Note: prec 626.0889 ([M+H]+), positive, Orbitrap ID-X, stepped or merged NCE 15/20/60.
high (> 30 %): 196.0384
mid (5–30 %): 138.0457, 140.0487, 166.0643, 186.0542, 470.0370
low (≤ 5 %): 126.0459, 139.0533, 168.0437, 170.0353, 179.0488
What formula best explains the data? C26H17ClF9N3O3
State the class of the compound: Naphthalenes / Naphthalenecarboxylic acids and derivatives
Name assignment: Afoxolaner
Identify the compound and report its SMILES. O=C(CNC(=O)c1ccc(C2=NOC(c3cc(Cl)cc(C(F)(F)F)c3)(C(F)(F)F)C2)c2ccccc12)NCC(F)(F)F
